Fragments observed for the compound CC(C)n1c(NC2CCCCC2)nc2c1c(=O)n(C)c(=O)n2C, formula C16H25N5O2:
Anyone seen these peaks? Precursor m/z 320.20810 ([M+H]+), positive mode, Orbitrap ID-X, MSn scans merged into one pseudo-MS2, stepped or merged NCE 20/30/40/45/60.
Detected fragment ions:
mz,intensity
42.03386,41
43.02911,35
55.05413,417
57.04469,68
67.02898,49
69.04460,163
70.03985,29
83.08532,121
84.05549,62
111.06633,475
124.03782,32
139.06123,362
173.10732,39
196.08292,999
278.16145,954
320.20826,804
